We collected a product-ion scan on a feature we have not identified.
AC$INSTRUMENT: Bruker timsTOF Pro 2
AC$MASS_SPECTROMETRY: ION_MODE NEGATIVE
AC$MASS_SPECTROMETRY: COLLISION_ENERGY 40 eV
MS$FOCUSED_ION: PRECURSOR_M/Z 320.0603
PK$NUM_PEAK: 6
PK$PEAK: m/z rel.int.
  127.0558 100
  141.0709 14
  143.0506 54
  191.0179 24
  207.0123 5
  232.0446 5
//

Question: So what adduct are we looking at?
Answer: [M-H]-
Question: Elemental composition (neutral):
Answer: C15H15NO5S
Question: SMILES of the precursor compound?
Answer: O=C(O)C1COCCN1S(=O)(=O)c1cccc2ccccc12
